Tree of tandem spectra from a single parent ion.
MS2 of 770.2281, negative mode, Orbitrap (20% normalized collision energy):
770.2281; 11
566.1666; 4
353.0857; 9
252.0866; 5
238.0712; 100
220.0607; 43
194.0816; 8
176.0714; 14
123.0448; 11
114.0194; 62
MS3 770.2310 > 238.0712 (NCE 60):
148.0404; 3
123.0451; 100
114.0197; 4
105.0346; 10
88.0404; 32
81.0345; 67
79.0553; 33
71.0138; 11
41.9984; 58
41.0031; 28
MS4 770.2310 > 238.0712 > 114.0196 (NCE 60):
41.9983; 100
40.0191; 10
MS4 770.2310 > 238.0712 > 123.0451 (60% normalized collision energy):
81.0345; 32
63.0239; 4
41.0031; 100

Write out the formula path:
C37H40NO17- -(C26H28O12)-> C11H12NO5- -(C7H8O2)-> C4H4NO3-
C37H40NO17- -(C26H28O12)-> C11H12NO5- -(C4H5NO3)-> C7H7O2-
1. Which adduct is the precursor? [M-H]-
2. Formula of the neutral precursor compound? C37H41NO17
3. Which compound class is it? Tannins / Hydrolyzable tannins
4. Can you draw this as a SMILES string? COc1cc(C)c(C(=O)Oc2cc(C)c(C(=O)Oc3cc(C)c(C(=O)NC(C)C(=O)O)c(O)c3)c(OC3OC(CO)C(O)C(O)C3OC(C)=O)c2)c(OC)c1
5. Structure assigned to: Amidepsine H
